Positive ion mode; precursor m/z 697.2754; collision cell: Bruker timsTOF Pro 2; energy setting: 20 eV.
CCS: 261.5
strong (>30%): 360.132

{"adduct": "[2M+Na]+", "neutral_mass": "337.1426", "formula": "C19H19N3O3", "fragments": "360.132 C19H19N3NaO3+"}
